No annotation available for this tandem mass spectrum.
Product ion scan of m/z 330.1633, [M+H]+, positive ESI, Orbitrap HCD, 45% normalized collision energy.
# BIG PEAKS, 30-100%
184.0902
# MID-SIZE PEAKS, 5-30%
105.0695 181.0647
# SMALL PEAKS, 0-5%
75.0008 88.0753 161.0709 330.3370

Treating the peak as [M+H]+ leaves a neutral of 330.1633 - 1.0073 = 329.1560 Da.
Tolerance 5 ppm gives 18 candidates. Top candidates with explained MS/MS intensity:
C10H19N9O4 +0.1 ppm, 87%
C18H23N3OS -0.5 ppm, 100%
C15H21F2N3O3 +2.8 ppm, 87%
C15H24FN3O2S -4.0 ppm, 88%
Most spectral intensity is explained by C18H23N3OS; it sits at -0.5 ppm with RDBE 9.
Observed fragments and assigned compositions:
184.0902 C8H14N3S+, loss of C10H10O
105.0695 C8H9+, loss of C10H15N3OS
Interpreted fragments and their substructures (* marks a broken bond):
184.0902 *Nc1nnc(C2CCCCC2)s1
105.0695 *C(C)c1ccccc1
Best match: N-(5-cyclohexyl-1,3,4-thiadiazol-2-yl)-3-phenylbutanamide (C18H23N3OS), SMILES CC(CC(=O)Nc1nnc(C2CCCCC2)s1)c1ccccc1
